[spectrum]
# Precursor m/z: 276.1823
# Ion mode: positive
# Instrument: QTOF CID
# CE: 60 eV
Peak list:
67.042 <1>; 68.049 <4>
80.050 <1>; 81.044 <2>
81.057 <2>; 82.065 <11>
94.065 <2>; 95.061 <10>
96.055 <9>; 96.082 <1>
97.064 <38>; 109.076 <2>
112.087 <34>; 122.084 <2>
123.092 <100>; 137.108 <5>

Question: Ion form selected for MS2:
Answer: [M+H]+
Question: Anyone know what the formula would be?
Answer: C14H21N5O
Question: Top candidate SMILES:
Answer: Cc1cc(NC(=O)CCc2c(C)nn(C)c2C)n(C)n1
